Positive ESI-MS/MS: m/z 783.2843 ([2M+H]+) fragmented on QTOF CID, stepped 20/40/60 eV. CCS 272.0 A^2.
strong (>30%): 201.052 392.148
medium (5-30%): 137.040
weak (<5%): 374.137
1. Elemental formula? C21H20F3NO3
2. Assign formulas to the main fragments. 201.052 C10H8F3O+
3. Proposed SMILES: O=C(O)C1CN(C(=O)c2ccccc2CCC(F)(F)F)CC1c1ccccc1
